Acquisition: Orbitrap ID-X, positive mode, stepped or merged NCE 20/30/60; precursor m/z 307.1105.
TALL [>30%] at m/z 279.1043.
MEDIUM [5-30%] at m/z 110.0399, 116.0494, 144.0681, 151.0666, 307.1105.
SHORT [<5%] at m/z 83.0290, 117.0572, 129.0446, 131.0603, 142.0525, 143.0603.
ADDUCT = [M+H]+
FORMULA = C16H11FN6
FRAGMENTS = 143.0603 C9H7N2+
SMILES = Nc1c(-c2nnnn2-c2ccc(F)cc2)cnc2ccccc12
